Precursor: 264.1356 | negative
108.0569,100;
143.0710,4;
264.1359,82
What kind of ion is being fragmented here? [M-H]-. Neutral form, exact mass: 265.1426. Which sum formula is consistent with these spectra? C13H19N3O3. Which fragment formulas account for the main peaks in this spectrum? 143.0710 C7H11O3-, 108.0569 C5H6N3-. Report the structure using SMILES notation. Cc1cnc(NCC(C(=O)O)C2CCOCC2)nc1. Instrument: Bruker timsTOF Pro 2. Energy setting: 20 eV. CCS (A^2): 168.9.
